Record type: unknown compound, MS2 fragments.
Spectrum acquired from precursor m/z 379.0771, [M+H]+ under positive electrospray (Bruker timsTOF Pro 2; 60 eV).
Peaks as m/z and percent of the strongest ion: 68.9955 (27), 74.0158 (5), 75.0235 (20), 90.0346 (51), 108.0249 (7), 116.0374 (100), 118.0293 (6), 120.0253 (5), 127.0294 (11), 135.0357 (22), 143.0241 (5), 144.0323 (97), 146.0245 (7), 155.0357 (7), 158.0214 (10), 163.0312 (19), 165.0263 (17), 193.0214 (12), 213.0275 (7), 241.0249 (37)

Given [M+H]+, one obtains M = 379.0771 - 1.0073 = 378.0698 Da.
Got 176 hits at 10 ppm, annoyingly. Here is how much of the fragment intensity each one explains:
C11H19N6O3PS2 +0.1 ppm, 98%
C17H13ClF2N4O2 +0.8 ppm, 100%
C16H13F2N4O3P +1.3 ppm, 100%
C10H15FN8O3S2 +1.5 ppm, 100%
C15H9F3N6O3 +2.6 ppm, 100%
Same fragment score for C15H9F3N6O3 and C17H13ClF2N4O2; reported formula C15H9F3N6O3 (error +2.6 ppm, RDBE 13).
Key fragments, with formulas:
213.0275 C9H4F3N2O+, loss of C6H6N4O2
165.0263 C8H3F2N2+, loss of C7H7FN4O3
143.0241 C8H3N2O+, loss of C7H7F3N4O2
127.0294 C8H3N2+, loss of C7H7F3N4O3
75.0235 C6H3+, loss of C9H7F3N6O3
68.9955 CF3+, loss of C14H10N6O3
Fragment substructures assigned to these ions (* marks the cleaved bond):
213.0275 *c1ccc(-c2noc(C(F)(F)F)n2)cc1
75.0235 *c1ccc(*)cc1
68.9955 *C(F)(F)F
These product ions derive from Cc1nc(Cc2noc(-c3ccc(-c4noc(C(F)(F)F)n4)cc3)n2)no1, molecular formula C15H9F3N6O3.
